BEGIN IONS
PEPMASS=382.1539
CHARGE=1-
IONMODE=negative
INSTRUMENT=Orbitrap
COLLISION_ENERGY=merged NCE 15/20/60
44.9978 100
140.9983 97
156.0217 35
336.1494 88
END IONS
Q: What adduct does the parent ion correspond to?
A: [M+HCOO]-
Q: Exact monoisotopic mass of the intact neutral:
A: 337.1557
Q: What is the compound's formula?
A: C17H24ClN3O2
Q: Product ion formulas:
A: 336.1494 C17H23ClN3O2-; 156.0217 C7H7ClNO-
Q: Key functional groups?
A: methoxy, tertiary amine, urea, benzene ring, piperidine, aryl chloride
Q: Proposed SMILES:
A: COc1ccc(Cl)cc1NC(=O)NC1CC2CCCC(C1)N2C
